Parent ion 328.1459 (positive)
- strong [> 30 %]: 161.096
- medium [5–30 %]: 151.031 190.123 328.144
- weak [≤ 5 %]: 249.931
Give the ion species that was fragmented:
[M+H-H2O]+
Neutral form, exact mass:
345.1496
Which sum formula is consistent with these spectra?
C20H24ClNO2
What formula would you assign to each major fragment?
190.123 C12H16NO+, 161.096 C11H13O+, 151.031 C9H8Cl+
Putative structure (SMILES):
CC(C)(C)c1ccc(C(=O)NCCC(O)c2cccc(Cl)c2)cc1
Instrument:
Orbitrap ID-X
Which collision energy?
NCE 20
